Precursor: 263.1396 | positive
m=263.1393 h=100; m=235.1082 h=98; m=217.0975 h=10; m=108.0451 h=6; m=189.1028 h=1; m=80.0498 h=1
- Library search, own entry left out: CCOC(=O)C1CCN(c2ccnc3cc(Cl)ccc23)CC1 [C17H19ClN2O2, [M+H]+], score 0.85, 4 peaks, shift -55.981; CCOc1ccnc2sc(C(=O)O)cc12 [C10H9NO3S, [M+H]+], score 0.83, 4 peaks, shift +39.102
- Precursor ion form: [M+H]+
- What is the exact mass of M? 262.1317
- Candidate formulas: C14H18N2O3 (+2.2 ppm), C8H19N6O2P (+6.2 ppm), C9H18F4N2O2 (+7.2 ppm), C12H15FN6 (-7.2 ppm); 13 CHNOPSFCl formulas within 10 ppm
- what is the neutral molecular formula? C14H18N2O3
- Putative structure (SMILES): CCOc1cccc(CN2C(=O)C(C)C(C)C2=O)n1
- Instrument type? Bruker timsTOF Pro 2
- Energy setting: 20 eV
- CCS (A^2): 157.9
